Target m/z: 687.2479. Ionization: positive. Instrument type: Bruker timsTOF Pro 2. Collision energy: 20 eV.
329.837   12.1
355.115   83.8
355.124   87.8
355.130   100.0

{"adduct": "[2M+Na]+", "formula": "C16H17FN4O3"}
